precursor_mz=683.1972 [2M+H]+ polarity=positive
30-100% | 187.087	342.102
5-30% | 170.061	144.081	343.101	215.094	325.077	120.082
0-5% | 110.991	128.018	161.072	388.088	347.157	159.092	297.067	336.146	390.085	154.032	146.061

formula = C16H15N5O2S
fragments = 215.094 C11H11N4O+, 120.082 C8H10N+, 110.991 C5H3OS+
name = 1-(4-{1-[(thiophen-3-yl)formamido]ethyl}phenyl)-1H-1,2,3-triazole-4-carboxamide
smiles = CC(NC(=O)c1ccsc1)c1ccc(-n2cc(C(N)=O)nn2)cc1
instrument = Bruker timsTOF Pro 2
collision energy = 40 eV
ccs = 250.4
